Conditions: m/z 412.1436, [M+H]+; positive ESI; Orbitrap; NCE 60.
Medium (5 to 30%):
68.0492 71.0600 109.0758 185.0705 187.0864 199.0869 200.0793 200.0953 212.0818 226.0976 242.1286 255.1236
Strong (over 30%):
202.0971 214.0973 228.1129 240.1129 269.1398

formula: C20H21N5O3S
rdbe: 13
groups: methoxy; aniline nitrogen; sulfonamide; benzene ring; pyridine; piperazine
smiles: c1(-c2ccc(N3CCN(S(=O)(=O)c4cccnc4)CC3)nn2)ccccc1OC
